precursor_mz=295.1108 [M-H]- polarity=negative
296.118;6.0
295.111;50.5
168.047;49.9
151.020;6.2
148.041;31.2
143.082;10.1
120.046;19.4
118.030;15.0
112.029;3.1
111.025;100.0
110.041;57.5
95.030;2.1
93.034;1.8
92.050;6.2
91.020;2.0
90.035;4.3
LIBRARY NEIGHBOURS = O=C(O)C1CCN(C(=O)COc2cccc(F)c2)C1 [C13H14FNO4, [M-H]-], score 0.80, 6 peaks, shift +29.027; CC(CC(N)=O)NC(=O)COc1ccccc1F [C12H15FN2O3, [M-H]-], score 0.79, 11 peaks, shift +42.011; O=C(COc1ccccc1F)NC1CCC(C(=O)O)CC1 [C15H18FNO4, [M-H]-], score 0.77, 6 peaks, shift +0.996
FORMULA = C14H17FN2O4
GROUPS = amide; alcohol; benzene ring; piperidine; aryl fluoride
SMILES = NC(=O)C1(O)CCN(C(=O)COc2ccccc2F)CC1
INSTRUMENT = Bruker timsTOF Pro 2
COLLISION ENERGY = stepped 20/40/60 eV
CCS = 169.2
